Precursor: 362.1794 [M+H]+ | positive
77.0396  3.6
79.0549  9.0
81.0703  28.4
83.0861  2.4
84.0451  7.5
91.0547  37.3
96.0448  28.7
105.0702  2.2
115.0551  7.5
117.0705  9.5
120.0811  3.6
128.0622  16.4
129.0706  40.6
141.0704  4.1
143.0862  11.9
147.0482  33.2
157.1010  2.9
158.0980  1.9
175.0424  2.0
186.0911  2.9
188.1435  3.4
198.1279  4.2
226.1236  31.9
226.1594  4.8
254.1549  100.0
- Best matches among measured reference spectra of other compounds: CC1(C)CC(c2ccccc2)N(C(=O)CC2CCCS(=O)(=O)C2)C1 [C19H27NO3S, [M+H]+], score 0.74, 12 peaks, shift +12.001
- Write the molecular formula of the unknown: C20H27NO3S
- Elemental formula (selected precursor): C20H28NO3S+
- Proposed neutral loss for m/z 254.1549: C3H8O2S
- Anything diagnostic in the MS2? 91.0547 = benzyl/tropylium
- Give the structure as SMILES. O=S1(=O)CCCC(CC(=O)N2CC(c3ccccc3)C3(CCC3)C2)C1
- Instrument: Bruker timsTOF Pro 2
- Collision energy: 60 eV
- CCS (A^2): 187.4
